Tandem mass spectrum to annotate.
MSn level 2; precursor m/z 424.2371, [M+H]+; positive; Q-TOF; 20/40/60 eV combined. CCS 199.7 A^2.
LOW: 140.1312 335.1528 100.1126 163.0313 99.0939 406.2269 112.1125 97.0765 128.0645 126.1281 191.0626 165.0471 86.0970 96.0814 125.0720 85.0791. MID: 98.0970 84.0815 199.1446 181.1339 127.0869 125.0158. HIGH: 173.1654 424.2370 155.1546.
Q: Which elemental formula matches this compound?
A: C22H34ClN3O3
Q: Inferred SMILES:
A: CC1CN(C(=O)NCC2(c3cccc(Cl)c3)CCOCC2)CCN1CC(C)(C)O
